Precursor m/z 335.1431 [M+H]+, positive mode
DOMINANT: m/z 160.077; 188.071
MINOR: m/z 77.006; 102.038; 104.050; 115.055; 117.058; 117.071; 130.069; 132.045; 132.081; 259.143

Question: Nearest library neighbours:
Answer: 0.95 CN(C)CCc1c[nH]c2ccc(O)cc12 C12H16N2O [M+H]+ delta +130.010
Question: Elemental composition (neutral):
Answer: C17H22N2O3S
Question: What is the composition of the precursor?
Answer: C17H23N2O3S+
Question: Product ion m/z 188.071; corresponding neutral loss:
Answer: C6H13NOS
Question: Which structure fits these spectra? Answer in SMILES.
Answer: CC1(C)CN(C(=O)c2cccc(N3CCCC3=O)c2)CCS1=O
Question: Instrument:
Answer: Bruker timsTOF Pro 2
Question: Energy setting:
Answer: 40 eV
Question: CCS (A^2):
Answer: 175.6
